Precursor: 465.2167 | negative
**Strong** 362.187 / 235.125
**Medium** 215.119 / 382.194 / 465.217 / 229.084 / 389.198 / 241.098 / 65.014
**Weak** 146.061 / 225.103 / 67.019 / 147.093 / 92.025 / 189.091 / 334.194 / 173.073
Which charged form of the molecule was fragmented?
[M-H]-
Enter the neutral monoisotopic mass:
466.2241
Molecular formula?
C23H27FN8O2
Note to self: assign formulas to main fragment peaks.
334.194 C18H25FN3O2-, 241.098 C14H13N2O2-, 235.125 C13H16FN2O-, 229.084 C10H9N6O-, 225.103 C14H13N2O-, 215.119 C13H15N2O-, 146.061 C9H8NO-, 67.019 C4H3O-
Canonical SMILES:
c1(N2CCC(C(=O)Nc3ccc(F)c(NC(=O)C4CCCCC4)c3)CC2)ccc2nnnn2n1
MS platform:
Orbitrap ID-X
Energy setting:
30% (normalized)
